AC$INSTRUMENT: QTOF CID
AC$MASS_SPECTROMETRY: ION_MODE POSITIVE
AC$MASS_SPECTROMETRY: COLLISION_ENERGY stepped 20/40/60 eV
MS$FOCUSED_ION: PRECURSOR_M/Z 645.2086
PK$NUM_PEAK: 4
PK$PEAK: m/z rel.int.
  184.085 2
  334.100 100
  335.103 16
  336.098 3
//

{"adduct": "[2M+Na]+", "formula": "C17H17N3OS", "smiles": "Cc1cccc2nc(CNC(=O)CSc3ccccc3)cn12"}
